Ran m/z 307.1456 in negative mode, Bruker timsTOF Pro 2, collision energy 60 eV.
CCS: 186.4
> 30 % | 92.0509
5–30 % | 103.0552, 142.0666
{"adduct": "[M-H]-", "neutral_mass": "308.1525", "formula": "C19H20N2O2", "fragments": "142.0666 C10H8N-, 103.0552 C8H7-, 92.0509 C6H6N-", "smiles": "O=C(CNC(=O)c1ccc(C2CCC2)cc1)Nc1ccccc1"}
